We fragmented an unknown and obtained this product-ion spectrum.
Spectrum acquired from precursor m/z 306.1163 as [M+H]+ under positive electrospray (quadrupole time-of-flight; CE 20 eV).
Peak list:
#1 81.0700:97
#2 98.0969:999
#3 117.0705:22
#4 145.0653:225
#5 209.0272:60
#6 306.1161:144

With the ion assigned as [M+H]+, the free molecule has mass 306.1163 - 1.0073 = 305.1090.
Of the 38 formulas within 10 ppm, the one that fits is C16H19NO3S (+1.5 ppm, RDBE 8).
Fragment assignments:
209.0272 C10H9O3S+, loss of C6H11N
145.0653 C10H9O+, loss of C6H11NO2S
98.0969 C6H12N+, loss of C10H8O3S
81.0700 C6H9+, loss of C10H11NO3S
The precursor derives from N-cyclopropyl-5-methyl-1,1-dioxo-N-(prop-2-en-1-yl)-2,3-dihydro-1lambda6-benzothiophene-2-carboxamide (C16H19NO3S), SMILES C=CCN(C(=O)C1Cc2cc(C)ccc2S1(=O)=O)C1CC1.
A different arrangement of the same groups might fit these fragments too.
